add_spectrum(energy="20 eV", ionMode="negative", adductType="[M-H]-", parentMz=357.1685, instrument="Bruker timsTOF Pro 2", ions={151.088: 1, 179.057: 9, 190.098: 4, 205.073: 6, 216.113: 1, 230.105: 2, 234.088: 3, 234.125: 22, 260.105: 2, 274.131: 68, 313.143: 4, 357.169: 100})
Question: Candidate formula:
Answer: C17H22N6O3
Question: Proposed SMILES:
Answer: CC1Cc2c(C(=O)N3CCN(c4cnn(C)c4)C(=O)C3)n[nH]c2C(C)O1
